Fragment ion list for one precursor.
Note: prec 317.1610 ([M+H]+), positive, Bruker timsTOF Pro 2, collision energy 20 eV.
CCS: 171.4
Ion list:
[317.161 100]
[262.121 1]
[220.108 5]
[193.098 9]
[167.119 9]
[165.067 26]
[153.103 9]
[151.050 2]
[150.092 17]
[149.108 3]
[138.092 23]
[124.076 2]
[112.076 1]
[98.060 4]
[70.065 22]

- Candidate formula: C16H20N4O3
- Predicted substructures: methoxy; urea; pyridine; pyrrolidine
- Common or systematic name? N-[(2-methoxypyridin-4-yl)methyl]-2-(3-methyl-1,2-oxazol-5-yl)pyrrolidine-1-carboxamide
- Output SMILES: C1CC(c2cc(C)no2)N(C(=O)NCc2ccnc(OC)c2)C1
